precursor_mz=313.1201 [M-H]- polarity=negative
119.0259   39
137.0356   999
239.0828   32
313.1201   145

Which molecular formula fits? C17H18N2O4. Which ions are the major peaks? 239.0828 C14H11N2O2-, 137.0356 C6H5N2O2-, 119.0259 C6H3N2O-. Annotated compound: methyl 3-[(2-hydroxypyridin-3-yl)formamido]-3-(4-methylphenyl)propanoate. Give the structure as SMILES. COC(=O)CC(NC(=O)c1cccnc1O)c1ccc(C)cc1. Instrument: Bruker timsTOF Pro 2. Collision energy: 20 eV. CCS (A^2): 179.1.
